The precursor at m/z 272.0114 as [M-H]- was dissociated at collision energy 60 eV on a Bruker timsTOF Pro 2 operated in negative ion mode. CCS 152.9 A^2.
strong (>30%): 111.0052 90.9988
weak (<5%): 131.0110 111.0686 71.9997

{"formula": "C10H6F3N3OS", "groups": "amide; benzene ring; aryl fluoride", "smiles": "Fc1cc(F)cc(F)c1C(=O)Nc1nc(C)ns1"}
